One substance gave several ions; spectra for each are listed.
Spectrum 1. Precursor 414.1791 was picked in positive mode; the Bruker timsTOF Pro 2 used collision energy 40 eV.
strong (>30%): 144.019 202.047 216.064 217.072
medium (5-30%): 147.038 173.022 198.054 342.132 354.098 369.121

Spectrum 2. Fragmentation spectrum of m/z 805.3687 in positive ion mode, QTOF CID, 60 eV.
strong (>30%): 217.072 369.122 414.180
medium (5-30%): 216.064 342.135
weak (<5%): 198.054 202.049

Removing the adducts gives 391.1899 from 414.1791 as [M+Na]+; 391.1897 from 805.3687 as [2M+Na]+.
Formula	C23H25N3O3
Fragments	from the [M+Na]+ precursor, 369.121 C21H18N2NaO3+, 217.072 C13H10N2Na+, 216.064 C10H11NNaO3+, 202.047 C9H9NNaO3+, 198.054 C10H9NNaO2+
Smiles	N(C)(C)C(=O)c1cccc(OC)c1OCc1nn(-c2ccccc2)c2c1CCC2
